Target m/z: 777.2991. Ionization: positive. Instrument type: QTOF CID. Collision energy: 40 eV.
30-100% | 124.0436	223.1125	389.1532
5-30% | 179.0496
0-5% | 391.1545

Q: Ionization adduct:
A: [2M+H]+
Q: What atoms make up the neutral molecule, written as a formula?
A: C20H24N2O4S
Q: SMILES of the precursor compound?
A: CC1Cc2cc(-c3ccc(CNC(=O)NCCS(C)(=O)=O)cc3)ccc2O1
